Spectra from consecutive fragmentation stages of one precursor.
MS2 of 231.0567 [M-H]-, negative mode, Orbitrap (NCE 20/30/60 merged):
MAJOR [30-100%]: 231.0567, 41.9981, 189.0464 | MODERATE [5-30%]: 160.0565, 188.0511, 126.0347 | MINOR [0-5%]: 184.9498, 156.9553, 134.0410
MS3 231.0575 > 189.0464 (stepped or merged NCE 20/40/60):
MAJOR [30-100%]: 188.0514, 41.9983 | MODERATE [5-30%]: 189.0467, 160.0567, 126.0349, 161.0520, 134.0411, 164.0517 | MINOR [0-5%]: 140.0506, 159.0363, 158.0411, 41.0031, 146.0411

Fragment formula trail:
C12H8FN2O2- -(C2H2O)-> C10H6FN2O-
Q: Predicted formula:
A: C12H9FN2O2
Q: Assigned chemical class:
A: Indoles
Q: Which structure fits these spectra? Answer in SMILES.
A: O=C1CC(c2c[nH]c3ccc(F)cc23)C(=O)N1
